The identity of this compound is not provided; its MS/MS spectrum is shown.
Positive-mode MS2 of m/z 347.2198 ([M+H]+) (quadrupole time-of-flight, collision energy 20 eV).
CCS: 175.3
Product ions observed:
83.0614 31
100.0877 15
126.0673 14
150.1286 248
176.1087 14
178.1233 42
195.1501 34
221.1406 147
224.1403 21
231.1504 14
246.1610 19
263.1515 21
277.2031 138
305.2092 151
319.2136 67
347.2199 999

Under [M+H]+, neutral M equals 347.2198 - 1.0073 = 346.2125 Da.
Elemental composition C17H26N6O2 (+2.3 ppm, RDBE 8), picked from 28 formulas within 10 ppm.
Explaining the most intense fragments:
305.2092 C15H25N6O+, loss of ketene (C2H2O)
83.0614 C4H7N2+, loss of C13H20N4O2
Substructures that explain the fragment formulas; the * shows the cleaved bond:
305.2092 *N(C)CCc1noc(C2CCc3nnn(CC(C)C)c3C2)n1
Verdict: CC(=O)N(C)CCc1noc(C2CCc3nnn(CC(C)C)c3C2)n1 (formula C17H26N6O2).
